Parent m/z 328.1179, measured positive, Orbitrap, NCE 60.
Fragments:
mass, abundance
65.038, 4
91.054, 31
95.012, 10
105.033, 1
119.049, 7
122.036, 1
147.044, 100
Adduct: [M+H]+
What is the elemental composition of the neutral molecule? C18H17NO5
Structural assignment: O(C)c1ccccc1OCC(=O)NCc1ccc(-c2ccco2)o1
